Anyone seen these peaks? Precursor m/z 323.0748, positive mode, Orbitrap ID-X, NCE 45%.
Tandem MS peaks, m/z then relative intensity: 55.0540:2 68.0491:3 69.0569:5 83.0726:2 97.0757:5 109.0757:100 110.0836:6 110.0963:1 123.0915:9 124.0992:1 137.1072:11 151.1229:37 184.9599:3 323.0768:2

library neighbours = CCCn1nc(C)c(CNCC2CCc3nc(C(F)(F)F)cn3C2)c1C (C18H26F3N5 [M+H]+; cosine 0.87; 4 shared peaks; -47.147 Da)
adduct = [M+H]+
formula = C15H19BrN2O
fragments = 151.1229 C9H15N2+; 137.1072 C8H13N2+; 109.0757 C6H9N2+
name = 4-[4-(4-bromophenoxy)butyl]-3,5-dimethyl-1H-pyrazole
smiles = Cc1n[nH]c(C)c1CCCCOc1ccc(Br)cc1
